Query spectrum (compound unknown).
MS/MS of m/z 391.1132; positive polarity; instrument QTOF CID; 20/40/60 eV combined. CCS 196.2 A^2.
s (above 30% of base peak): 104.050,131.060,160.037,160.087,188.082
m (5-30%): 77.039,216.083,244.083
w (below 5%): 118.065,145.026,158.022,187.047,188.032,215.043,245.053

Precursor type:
[M+H]+
Formula:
C17H13F3N6O2
Resolved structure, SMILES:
O=C(Cn1nnc(-c2ccccc2)n1)NCC(=O)Nc1ccc(F)c(F)c1F
